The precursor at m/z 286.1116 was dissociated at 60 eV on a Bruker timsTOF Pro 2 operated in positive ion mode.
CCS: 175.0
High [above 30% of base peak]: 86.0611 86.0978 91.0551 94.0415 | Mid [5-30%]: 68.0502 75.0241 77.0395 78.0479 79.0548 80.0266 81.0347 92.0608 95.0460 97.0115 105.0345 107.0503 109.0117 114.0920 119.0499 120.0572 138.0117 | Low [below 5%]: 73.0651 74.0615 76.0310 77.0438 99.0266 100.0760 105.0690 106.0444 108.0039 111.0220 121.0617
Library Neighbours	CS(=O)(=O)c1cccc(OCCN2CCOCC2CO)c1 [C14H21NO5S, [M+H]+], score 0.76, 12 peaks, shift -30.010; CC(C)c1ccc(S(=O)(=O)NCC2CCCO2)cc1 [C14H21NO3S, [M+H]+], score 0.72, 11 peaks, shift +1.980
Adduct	[M+H]+
Neutral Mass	285.1035
Formula	C13H19NO4S
Diagnostic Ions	77.0395 = phenyl
Smiles	CCCNC(=O)C(C)Oc1ccc(S(C)(=O)=O)cc1
